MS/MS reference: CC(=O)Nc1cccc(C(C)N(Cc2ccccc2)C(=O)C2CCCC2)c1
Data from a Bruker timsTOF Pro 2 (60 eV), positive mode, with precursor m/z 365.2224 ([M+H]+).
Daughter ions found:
```text
- 77.0391 : 0.06
- 91.0547 : 0.57
- 93.0578 : 0.04
- 93.0702 : 0.05
- 94.0652 : 0.05
- 103.0547 : 0.17
- 118.0658 : 0.05
- 119.0732 : 0.03
- 120.0814 : 1.00
- 144.0816 : 0.03
```
Collision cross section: 188.1
